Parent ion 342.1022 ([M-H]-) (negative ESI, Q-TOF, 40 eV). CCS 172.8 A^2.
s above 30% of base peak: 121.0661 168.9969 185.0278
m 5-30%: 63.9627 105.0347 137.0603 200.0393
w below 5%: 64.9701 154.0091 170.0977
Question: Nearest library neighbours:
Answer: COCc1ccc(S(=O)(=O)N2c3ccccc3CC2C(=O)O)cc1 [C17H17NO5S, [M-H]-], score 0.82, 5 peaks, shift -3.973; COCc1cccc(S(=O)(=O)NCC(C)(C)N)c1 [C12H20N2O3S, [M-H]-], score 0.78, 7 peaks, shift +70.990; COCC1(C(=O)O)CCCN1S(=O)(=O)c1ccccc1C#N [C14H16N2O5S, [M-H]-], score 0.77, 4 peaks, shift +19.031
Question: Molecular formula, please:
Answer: C15H21NO6S
Question: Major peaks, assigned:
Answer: 185.0278 C8H9O3S-, 168.9969 C7H5O3S-, 121.0661 C8H9O-, 105.0347 C7H5O-, 63.9627 O2S-
Question: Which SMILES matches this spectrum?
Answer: c1ccc(S(=O)(=O)N2CCCC2(COC)C(=O)O)cc1COC
